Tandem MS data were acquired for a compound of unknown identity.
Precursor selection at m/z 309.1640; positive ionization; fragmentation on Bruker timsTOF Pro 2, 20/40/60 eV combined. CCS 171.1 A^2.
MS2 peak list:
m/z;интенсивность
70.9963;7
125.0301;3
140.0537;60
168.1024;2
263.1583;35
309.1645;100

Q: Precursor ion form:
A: [M+H]+
Q: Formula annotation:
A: C16H24N2O2S
Q: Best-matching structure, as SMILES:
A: CCCc1nc(CN2C(C(=O)O)CC3CCCCC32)cs1
